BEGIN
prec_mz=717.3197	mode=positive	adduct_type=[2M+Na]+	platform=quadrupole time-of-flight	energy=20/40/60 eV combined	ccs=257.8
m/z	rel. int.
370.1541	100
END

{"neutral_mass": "347.1645", "formula": "C18H22FN3O3", "fragments": "370.1541 C18H22FN3NaO3+"}
